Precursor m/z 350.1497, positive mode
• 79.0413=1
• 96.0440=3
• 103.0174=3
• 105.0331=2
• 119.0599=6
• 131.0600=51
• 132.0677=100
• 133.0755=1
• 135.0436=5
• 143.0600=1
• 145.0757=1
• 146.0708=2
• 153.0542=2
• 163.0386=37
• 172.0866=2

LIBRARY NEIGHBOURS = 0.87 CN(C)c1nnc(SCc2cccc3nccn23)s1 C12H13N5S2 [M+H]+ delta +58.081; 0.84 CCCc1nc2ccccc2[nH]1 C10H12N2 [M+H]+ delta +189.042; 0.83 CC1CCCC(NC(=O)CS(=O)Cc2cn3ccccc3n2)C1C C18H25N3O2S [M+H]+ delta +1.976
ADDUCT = [M+H]+
FORMULA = C20H19N3O3
FRAGMENTS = 163.0386 C9H7O3+; 135.0436 C8H7O2+; 132.0677 C8H8N2+; 131.0600 C8H7N2+; 119.0599 C7H7N2+
SMILES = COC(=O)c1ccc(C(=O)N(Cc2cnc3ccccn23)C2CC2)cc1
INSTRUMENT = Orbitrap ID-X
COLLISION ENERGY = NCE 60%
